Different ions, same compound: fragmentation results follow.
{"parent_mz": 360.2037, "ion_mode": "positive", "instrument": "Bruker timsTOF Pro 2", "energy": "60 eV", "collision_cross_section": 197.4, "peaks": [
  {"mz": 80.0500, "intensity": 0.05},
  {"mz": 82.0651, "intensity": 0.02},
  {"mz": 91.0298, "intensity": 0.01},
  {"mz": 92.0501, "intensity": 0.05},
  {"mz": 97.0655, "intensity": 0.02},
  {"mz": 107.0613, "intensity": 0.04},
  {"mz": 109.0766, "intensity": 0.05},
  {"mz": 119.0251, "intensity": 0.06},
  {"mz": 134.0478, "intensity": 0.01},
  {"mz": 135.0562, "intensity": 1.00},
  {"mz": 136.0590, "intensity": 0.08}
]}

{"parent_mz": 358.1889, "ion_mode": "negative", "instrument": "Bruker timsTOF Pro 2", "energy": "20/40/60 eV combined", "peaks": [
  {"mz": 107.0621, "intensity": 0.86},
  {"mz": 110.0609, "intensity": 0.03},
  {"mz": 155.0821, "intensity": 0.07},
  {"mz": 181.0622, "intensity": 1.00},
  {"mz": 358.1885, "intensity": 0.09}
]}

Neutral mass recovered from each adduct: 359.1964 from 360.2037 as [M+H]+; 359.1962 from 358.1889 as [M-H]-.
Elemental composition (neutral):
C18H25N5O3
Which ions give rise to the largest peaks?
from the [M+H]+ precursor, 135.0562 C7H7N2O+, 119.0251 C6H3N2O+, 109.0766 C6H9N2+, 92.0501 C6H6N+, 80.0500 C5H6N+
Assigned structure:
Cc1ccc(NC(=O)NC(c2nc(C(C)C)no2)C2CCOCC2)cn1
